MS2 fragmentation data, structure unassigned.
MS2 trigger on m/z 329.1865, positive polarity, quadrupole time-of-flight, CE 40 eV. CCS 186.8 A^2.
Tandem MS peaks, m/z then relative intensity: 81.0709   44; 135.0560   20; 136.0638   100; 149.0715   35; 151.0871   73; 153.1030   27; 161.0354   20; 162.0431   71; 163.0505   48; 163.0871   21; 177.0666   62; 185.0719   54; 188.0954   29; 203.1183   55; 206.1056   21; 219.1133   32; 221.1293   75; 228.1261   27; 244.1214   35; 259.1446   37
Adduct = [M+H-H2O]+
Formula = C19H26N2O4
Smiles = CN1C(=O)C(C)(C)COc2ccc(NC(=O)CC3(O)CCCC3)cc21
